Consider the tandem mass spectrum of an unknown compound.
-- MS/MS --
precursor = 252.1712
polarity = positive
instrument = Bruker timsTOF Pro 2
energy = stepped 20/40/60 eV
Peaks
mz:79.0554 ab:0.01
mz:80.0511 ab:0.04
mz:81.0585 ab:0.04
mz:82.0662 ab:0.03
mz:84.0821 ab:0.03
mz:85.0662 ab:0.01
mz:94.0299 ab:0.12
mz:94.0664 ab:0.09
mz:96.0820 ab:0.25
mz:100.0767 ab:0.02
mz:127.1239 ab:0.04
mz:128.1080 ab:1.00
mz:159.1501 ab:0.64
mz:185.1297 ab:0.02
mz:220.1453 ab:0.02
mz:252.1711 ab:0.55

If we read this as [M+H]+, the neutral should be 252.1712 - 1.0073 = 251.1639 Da.
Candidates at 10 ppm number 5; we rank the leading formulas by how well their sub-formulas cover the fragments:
C13H21N3O2 +2.2 ppm, 94%
C10H22FN3O3 -2.4 ppm, 78%
C11H26NO3P -4.4 ppm, 44%
C8H22ClN7 +5.6 ppm, 6%
With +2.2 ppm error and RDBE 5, C13H21N3O2 fits the fragments better than the alternatives.
Major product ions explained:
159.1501 C8H19N2O+, loss of C5H3NO
128.1080 C7H14NO+, loss of C6H8N2O
127.1239 C7H15N2+, loss of C6H7NO2
96.0820 C6H10N+, loss of C7H12N2O2
94.0664 C6H8N+, loss of C7H14N2O2
94.0299 C5H4NO+, loss of C8H18N2O
81.0585 C5H7N+, loss of C8H15N2O2
80.0511 C5H6N+, loss of C8H16N2O2
With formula C13H21N3O2, the structure that explains the spectrum is COC1CC(CN(C)C(=O)c2ccc[nH]2)N(C)C1.
